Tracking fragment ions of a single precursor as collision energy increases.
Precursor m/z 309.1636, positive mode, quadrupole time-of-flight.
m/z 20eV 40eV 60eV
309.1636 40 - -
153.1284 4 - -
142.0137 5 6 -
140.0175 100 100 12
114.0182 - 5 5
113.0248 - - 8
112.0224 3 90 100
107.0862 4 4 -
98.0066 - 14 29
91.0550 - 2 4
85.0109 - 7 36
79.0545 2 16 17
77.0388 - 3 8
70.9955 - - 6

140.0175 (C6H6NOS+) dominates at low energy and 112.0224 (C5H6NS+) at high energy.
1. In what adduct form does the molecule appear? [M+H]+
2. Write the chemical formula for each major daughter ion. 140.0175 C6H6NOS+; 112.0224 C5H6NS+; 98.0066 C4H4NS+; 79.0545 C6H7+
3. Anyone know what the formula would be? C16H24N2O2S
4. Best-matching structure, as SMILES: CCOC1CC(NC(=O)CCc2cscn2)C12CCCC2
